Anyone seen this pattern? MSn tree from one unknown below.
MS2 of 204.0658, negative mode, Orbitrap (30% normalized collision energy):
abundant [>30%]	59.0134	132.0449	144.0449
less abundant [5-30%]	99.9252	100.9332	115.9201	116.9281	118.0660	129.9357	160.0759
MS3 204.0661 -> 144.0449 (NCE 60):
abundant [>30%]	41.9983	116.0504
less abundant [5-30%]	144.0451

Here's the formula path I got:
C11H10NO3- -(C2H4O2)-> C9H6NO-
ADDUCT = [M-H]-
FORMULA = C11H11NO3
CLASS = Organoheterocyclic compounds > Indoles and derivatives
SMILES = O=C(O)CCC1C(=O)Nc2ccccc21
